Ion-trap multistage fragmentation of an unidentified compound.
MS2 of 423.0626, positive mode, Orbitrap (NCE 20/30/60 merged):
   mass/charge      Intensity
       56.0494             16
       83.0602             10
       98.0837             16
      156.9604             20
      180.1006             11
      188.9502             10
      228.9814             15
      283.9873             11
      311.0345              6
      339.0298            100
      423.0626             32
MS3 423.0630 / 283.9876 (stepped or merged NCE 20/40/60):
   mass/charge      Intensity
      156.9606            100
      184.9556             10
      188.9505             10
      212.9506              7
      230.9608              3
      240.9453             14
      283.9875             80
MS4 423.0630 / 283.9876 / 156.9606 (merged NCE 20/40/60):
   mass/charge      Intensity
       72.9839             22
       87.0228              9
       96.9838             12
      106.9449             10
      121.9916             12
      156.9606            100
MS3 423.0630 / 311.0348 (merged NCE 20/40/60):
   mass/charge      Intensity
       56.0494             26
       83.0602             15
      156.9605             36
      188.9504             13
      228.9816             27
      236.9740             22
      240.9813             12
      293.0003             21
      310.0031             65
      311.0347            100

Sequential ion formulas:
C18H17Cl2N4O4+, minus C6H9N3O gives C12H8Cl2NO3+
C18H17Cl2N4O4+, minus C4H4N2O2 gives C14H13Cl2N2O2+
What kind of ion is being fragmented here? [M+H]+. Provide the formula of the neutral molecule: C18H16Cl2N4O4. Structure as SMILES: c1(C)nonc1CN1CCN(C(=O)c2cc(=O)c3cc(Cl)cc(Cl)c3o2)CC1.
